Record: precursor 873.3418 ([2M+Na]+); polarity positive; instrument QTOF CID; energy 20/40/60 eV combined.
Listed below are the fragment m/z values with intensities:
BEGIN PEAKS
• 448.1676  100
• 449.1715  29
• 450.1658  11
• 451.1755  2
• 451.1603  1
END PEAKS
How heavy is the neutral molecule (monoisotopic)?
425.1773
Composition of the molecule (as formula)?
C23H27N3O3S
DBE:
12
